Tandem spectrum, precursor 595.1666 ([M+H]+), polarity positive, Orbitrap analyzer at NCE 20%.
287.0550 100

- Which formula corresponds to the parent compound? C27H30O15
- Ontology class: Flavonoids / Flavonoid glycosides
- From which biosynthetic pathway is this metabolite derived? Shikimates and Phenylpropanoids / Flavonoids / Flavones
- Structure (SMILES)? CC1OC(OC2C(Oc3cc(O)c4c(=O)cc(-c5ccc(O)c(O)c5)oc4c3)OC(CO)C(O)C2O)C(O)C(O)C1O
- Give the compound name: Lonicerin
